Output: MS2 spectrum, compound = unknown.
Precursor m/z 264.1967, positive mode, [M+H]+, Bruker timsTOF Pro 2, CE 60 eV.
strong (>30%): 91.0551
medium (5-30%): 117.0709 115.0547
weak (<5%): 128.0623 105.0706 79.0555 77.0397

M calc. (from [M+H]+): 264.1967 - 1.0073 = 263.1894 Da
Filtering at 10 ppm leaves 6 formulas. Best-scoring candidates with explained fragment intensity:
C9H25N7S +0.8 ppm, 0%
C13H26FNO3 -0.9 ppm, 85%
C16H25NO2 +3.4 ppm, 85%
C11H26ClN5 +6.6 ppm, 0%
C9H22FN7O +9.3 ppm, 85%
Result: C16H25NO2 (+3.4 ppm, RDBE 5). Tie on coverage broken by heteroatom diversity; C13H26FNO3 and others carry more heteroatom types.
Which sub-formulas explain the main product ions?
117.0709 C9H9+, loss of C7H17NO2
115.0547 C9H7+, loss of C7H19NO2
91.0551 C7H7+, loss of C9H19NO2; benzyl/tropylium
77.0397 C6H5+, loss of C10H21NO2; phenyl
Fragment-to-structure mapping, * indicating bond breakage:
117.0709 *CC(*)Cc1ccccc1
115.0547 *CC(*)Cc1ccccc1
91.0551 *Cc1ccccc1
77.0397 *c1ccccc1
All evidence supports C16H25NO2 with the connectivity CC(C)OC1CC(NCC(O)Cc2ccccc2)C1.
